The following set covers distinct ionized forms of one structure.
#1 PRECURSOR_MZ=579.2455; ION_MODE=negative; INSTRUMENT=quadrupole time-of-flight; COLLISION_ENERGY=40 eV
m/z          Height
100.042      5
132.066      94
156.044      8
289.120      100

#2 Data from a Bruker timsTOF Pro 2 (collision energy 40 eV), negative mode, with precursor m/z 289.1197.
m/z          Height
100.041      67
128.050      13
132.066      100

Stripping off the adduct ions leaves 290.1264 from 579.2455 as [2M-H]-; 290.1270 from 289.1197 as [M-H]-.
formula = C15H18N2O4
fragments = from the [M-H]- precursor, 132.066 C5H10NO3-, 128.050 C9H6N-, 100.041 C4H6NO2-
smiles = COCCC(NC(=O)Cc1c[nH]c2ccccc12)C(=O)O
